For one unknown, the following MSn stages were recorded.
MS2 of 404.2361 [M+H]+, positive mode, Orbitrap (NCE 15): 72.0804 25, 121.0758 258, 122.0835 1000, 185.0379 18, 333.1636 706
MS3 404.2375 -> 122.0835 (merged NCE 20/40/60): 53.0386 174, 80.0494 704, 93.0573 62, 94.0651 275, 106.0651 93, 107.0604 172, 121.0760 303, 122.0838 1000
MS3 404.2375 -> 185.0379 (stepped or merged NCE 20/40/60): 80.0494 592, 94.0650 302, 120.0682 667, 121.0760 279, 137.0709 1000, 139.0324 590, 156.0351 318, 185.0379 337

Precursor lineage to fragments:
C22H34N3O2S+ -(C15H24NO2S)-> C7H10N2+
C22H34N3O2S+ -(C15H25N)-> C7H9N2O2S+
Formula: C22H33N3O2S
Smiles: Cc1c(C)c(C)c(S(=O)(=O)NCC(c2cccn2C)N2CCCC2)c(C)c1C
